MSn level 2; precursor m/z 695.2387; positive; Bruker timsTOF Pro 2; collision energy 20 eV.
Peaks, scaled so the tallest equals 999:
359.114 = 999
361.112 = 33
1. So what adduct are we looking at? [2M+Na]+
2. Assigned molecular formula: C17H21ClN2O3
